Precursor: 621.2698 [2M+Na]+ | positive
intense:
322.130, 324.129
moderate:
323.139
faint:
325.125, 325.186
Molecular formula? C14H22ClN3O2
Instrument: Bruker timsTOF Pro 2
Collision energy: 60 eV
CCS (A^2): 250.3
